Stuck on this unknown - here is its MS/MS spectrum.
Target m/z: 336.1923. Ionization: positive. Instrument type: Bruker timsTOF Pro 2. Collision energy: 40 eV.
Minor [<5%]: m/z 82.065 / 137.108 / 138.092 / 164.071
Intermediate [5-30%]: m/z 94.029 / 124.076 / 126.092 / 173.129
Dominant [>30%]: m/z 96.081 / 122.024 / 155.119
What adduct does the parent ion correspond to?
[M+H]+
Write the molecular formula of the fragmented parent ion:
C17H26N3O4+
Empirical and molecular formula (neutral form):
C17H25N3O4
SMILES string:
CNC(=O)CC1(O)CCCN(C(=O)c2ccc(OC(C)C)nc2)C1
Common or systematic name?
2-{3-hydroxy-1-[6-(propan-2-yloxy)pyridine-3-carbonyl]piperidin-3-yl}-N-methylacetamide
